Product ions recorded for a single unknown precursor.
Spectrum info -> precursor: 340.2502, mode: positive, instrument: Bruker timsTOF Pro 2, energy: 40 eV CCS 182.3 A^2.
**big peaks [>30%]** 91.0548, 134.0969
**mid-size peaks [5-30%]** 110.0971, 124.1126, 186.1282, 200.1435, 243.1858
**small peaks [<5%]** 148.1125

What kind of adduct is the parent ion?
[M+H]+
Formula:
C20H29N5
Output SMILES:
Cc1nnc(CN2CC3(C)CN(Cc4ccccc4)CC3(C)C2)n1C
